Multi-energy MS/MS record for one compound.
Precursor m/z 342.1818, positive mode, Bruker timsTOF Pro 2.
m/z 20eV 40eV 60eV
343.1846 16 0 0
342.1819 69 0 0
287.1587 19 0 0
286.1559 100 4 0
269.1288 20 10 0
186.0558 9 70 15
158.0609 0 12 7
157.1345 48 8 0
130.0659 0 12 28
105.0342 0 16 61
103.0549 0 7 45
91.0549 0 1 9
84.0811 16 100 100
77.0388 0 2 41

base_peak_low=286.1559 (C16H20N3O2+); base_peak_high=84.0811 (C5H10N+)
State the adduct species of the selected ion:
[M+H]+
For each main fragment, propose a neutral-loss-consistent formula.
286.1559 C16H20N3O2+, 269.1288 C16H17N2O2+, 186.0558 C11H8NO2+, 158.0609 C10H8NO+, 157.1345 C8H17N2O+, 130.0659 C9H8N+, 105.0342 C7H5O+, 84.0811 C5H10N+
Elemental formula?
C19H23N3O3
Molecule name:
N-{1-[2-(5-phenyl-1,2-oxazol-3-yl)acetyl]piperidin-3-yl}propanamide
Structure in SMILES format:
CCC(=O)NC1CCCN(C(=O)Cc2cc(-c3ccccc3)on2)C1
